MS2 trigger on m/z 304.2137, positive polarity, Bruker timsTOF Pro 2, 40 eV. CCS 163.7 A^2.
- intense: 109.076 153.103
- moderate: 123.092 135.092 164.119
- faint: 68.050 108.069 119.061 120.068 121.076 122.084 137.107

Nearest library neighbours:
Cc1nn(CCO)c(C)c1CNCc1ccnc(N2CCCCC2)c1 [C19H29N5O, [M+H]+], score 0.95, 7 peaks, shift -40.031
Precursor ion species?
[M+H]+
What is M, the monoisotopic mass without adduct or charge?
303.2059
Which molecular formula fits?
C16H25N5O
Fragment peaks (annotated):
153.103 C8H13N2O+; 123.092 C7H11N2+; 109.076 C6H9N2+
Resolved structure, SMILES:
Cc1nn(CCO)c(C)c1CNCc1ccnc(N(C)C)c1
Best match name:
2-{4-[({[2-(dimethylamino)pyridin-4-yl]methyl}amino)methyl]-3,5-dimethyl-1H-pyrazol-1-yl}ethan-1-ol
